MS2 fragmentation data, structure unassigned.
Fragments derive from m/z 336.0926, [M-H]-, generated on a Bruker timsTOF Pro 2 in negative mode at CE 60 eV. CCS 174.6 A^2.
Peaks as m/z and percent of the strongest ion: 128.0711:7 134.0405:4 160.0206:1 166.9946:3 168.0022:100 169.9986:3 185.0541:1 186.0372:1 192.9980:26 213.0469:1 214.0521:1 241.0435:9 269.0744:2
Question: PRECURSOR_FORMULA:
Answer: C16H16ClFN3O2-
Question: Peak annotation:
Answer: 192.9980 C9H3ClFN2-, 168.0022 C8H4ClFN-, 134.0405 C8H5FN-
Question: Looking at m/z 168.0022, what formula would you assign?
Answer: C8H4ClFN-
Question: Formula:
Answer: C16H17ClFN3O2
Question: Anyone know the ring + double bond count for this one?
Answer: 9
Question: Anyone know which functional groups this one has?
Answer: amide; benzene ring; indole; piperidine; aryl fluoride; aryl chloride
Question: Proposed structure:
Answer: CNC(=O)C1CCCCN1C(=O)c1[nH]c2ccc(F)cc2c1Cl
